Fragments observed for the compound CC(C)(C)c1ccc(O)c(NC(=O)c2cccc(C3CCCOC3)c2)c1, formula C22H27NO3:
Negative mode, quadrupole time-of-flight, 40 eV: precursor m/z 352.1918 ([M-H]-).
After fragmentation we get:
strong (>30%): 190.088 [C11H12NO2-] 352.193 [C22H26NO3-]
medium (5-30%): 174.056 [C10H8NO2-] 175.064 [C10H9NO2-] 304.171 [C21H22NO-] 334.182 [C22H24NO2-] 336.161 [C21H22NO3-]
weak (<5%): 174.092 [C11H12NO-] 250.125 [C17H16NO-]
